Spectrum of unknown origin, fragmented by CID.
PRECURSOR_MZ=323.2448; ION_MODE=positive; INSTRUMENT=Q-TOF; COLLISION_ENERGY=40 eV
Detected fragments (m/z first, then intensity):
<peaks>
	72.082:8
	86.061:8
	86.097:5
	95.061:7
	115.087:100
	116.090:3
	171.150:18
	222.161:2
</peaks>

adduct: [M+H]+
formula: C17H30N4O2
name: N-tert-butyl-2-[ethyl({[(2R,3S)-2-(1-methyl-1H-pyrazol-5-yl)oxolan-3-yl]methyl})amino]acetamide
smiles: CC(C)(C)NC(=O)CN(CC)CC1CCOC1c1ccnn1C
